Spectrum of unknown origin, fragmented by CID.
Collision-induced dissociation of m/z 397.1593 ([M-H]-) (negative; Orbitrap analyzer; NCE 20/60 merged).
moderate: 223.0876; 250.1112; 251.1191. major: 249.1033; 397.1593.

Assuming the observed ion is [M-H]-, M is 397.1593 + 1.0073 = 398.1666 Da.
Taking C22H26N2O3S from the 59 candidates at 5 ppm (+0.4 ppm error, RDBE 11).
Reading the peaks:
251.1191 C16H15N2O-, loss of C6H10O2S
250.1112 C16H14N2O-, loss of C6H11O2S
249.1033 C16H13N2O-, loss of C6H12O2S
223.0876 C14H11N2O-, loss of C8H14O2S
Matched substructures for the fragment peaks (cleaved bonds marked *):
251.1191 *Nc1ccc2c(c1)N(C(=O)c1ccccc1)CCC2
250.1112 *Nc1ccc2c(c1)N(C(=O)c1ccccc1)CCC2
249.1033 *Nc1ccc2c(c1)N(C(=O)c1ccccc1)CCC2
Compound: O=C(c1ccccc1)N1CCCc2ccc(NS(=O)(=O)C3CCCCC3)cc21; Formula: C22H26N2O3S
